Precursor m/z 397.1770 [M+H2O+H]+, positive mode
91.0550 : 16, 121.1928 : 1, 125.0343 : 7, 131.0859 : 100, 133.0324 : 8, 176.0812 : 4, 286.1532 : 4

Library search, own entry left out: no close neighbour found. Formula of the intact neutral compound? C22H22N2O4. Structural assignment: c1cc2c(c(C(=O)N(CC(=O)NC)Cc3ccc(C4CC4)cc3)c1)OC(=O)C2. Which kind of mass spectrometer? Bruker timsTOF Pro 2. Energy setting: 40 eV. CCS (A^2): 290.5.
